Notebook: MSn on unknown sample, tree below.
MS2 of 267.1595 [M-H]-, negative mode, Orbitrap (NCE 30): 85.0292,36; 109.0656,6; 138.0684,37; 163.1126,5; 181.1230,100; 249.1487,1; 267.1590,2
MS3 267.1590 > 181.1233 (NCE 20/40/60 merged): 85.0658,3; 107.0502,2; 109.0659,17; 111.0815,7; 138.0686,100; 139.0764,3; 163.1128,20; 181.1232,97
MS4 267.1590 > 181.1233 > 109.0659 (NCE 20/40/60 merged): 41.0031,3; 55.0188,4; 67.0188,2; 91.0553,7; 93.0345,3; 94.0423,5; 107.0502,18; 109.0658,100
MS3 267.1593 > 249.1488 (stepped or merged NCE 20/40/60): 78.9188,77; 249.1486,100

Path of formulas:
C15H23O4- -(C4H6O2)-> C11H17O2- -(C4H8O)-> C7H9O-
C15H23O4- -(H2O)-> C15H21O3-
- Neutral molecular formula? C15H24O4
- Which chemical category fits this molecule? Lipids and lipid-like molecules > Prenol lipids > Monoterpenoids
- Inferred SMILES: CC(C)C(=O)C1(C(C)CC(=O)O)CCC(C)C(=O)C1
- What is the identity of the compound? Acoric acid
- It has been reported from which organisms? Solanum lycopersicum
